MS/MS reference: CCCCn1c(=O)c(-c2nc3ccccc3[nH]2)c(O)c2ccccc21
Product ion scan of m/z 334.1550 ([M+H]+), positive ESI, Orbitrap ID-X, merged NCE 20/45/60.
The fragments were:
productMz=91.0539 h=2,
productMz=120.0443 h=30,
productMz=159.0552 h=16,
productMz=187.0503 h=2,
productMz=232.0871 h=3 assignment=C15H10N3+,
productMz=277.0845 h=3 assignment=C16H11N3O2+,
productMz=278.0924 h=73 assignment=C16H12N3O2+,
productMz=334.1553 h=100 assignment=C20H20N3O2+
